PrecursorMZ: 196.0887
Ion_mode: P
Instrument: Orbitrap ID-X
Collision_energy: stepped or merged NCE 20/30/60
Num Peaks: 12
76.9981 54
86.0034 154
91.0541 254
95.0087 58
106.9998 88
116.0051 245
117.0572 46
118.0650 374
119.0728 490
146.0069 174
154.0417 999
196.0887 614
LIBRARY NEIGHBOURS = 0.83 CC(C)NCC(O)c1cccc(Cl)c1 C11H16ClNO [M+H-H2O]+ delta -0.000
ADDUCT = [M+H-H2O]+
FORMULA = C11H16ClNO
FRAGMENTS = 154.0417 C8H9ClN+, 119.0728 C8H9N+, 118.0650 C8H8N+, 117.0572 C8H7N+, 91.0541 C7H7+
CLASS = Halobenzenes
GROUPS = alcohol, secondary amine, benzene ring, aryl chloride
SMILES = c1cccc(C(O)CNC(C)C)c1Cl
NAME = Clorprenaline
